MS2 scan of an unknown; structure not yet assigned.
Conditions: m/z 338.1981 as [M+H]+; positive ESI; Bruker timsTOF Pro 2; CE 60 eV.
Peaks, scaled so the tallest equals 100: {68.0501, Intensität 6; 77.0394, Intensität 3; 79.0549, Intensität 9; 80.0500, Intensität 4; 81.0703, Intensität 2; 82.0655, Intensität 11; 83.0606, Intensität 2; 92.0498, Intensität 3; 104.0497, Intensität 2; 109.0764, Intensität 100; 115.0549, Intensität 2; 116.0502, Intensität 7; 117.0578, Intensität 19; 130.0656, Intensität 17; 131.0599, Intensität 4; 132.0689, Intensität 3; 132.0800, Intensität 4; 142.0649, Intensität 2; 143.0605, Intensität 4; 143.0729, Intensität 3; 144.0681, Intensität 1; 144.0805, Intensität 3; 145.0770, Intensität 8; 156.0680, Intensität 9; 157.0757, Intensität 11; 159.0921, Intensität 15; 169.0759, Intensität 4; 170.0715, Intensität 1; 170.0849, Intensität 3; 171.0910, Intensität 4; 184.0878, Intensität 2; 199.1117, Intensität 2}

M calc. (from [M+H]+): 338.1981 - 1.0073 = 337.1908 Da
Candidates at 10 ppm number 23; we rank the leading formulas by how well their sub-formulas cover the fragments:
C19H23N5O +1.7 ppm, 100%
C16H24FN5O2 -1.7 ppm, 98%
C17H28N3O2P -3.2 ppm, 97%
C16H27N5OS -8.3 ppm, 97%
C18H28ClN3O -3.8 ppm, 85%
Consensus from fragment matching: C19H23N5O (+1.7 ppm error, RDBE 11).
Identify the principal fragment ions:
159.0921 C10H11N2+, loss of C9H13N3O
157.0757 C10H9N2+, loss of C9H15N3O
156.0680 C10H8N2+, loss of C9H16N3O
145.0770 C9H9N2+, loss of C10H15N3O
130.0656 C9H8N+, loss of C10H16N4O
117.0578 C8H7N+, loss of C11H17N4O
116.0502 C8H6N+, loss of C11H18N4O
109.0764 C6H9N2+, loss of C13H15N3O
82.0655 C5H8N+, loss of C14H16N4O
Fragmentation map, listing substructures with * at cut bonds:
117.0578 *c1cccc2[nH]ccc12
116.0502 *c1cccc2[nH]ccc12
109.0764 *Cn1nc(C)cc1C
Here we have 2-(3,5-dimethyl-1H-pyrazol-1-yl)-1-[4-(1H-indol-4-yl)piperazin-1-yl]ethan-1-one, C19H23N5O, whose SMILES is C(C(=O)N1CCN(c2cccc3[nH]ccc23)CC1)n1nc(C)cc1C.
